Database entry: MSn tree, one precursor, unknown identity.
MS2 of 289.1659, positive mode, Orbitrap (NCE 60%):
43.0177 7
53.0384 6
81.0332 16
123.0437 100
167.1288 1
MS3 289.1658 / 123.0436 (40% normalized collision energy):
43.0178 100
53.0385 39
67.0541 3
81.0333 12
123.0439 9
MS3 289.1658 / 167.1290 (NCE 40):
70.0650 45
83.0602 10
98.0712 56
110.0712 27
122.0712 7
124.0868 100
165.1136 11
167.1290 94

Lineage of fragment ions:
C15H21N4O2+, minus C8H14N4 gives C7H7O2+
C15H21N4O2+, minus C7H6O2 gives C8H15N4+
Precursor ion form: [M+H]+
Molecular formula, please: C15H20N4O2
Q: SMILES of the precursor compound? n1ccn(C)c1N1CCN(C(=O)c2cc(C)oc2C)CC1
